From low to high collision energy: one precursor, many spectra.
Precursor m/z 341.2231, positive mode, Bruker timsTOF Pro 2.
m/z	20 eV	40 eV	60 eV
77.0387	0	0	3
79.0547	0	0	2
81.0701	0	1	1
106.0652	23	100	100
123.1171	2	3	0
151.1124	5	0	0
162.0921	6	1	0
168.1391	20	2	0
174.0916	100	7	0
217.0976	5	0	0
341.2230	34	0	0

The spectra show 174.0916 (C11H12NO+) as the strongest signal at low energy, with 106.0652 (C7H8N+) taking its place at high energy.
adduct: [M+H]+
fragments: 174.0916 C11H12NO+; 168.1391 C10H18NO+; 106.0652 C7H8N+
formula: C21H28N2O2
smiles: CC(C)=CC1C(C(=O)NCc2ccc(NC(=O)C3CC3)cc2)C1(C)C
